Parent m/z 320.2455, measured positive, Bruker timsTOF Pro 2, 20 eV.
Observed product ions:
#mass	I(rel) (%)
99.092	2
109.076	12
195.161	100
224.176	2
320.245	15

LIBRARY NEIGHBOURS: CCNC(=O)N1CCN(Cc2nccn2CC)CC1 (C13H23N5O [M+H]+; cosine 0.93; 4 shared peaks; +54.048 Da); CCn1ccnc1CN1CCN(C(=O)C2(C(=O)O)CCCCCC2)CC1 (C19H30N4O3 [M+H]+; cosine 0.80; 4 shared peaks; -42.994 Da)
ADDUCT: [M+H]+
CANDIDATE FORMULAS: C16H34ClN3O (-2.6 ppm), C17H29N5O (+3.2 ppm), C17H37NS2 (+4.6 ppm), C14H33N5OS (-7.4 ppm); 7 CHNOPSFCl formulas within 10 ppm
FORMULA: C17H29N5O
FRAGMENTS: 195.161 C10H19N4+, 109.076 C6H9N2+
SMILES: CCn1ccnc1CN1CCN(C(=O)NC2CCCCC2)CC1
